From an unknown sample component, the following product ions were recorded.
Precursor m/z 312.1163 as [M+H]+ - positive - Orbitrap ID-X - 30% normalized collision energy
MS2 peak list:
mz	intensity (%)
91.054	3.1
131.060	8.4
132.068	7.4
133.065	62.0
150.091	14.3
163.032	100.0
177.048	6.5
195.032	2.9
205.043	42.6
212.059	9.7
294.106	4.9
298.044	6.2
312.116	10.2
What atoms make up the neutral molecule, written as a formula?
C17H17N3OS
Which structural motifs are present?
amide, thioether, benzene ring, imidazole
Connectivity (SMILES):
Cc1ccc(NC(=O)CSCc2nc3ccccc3[nH]2)cc1
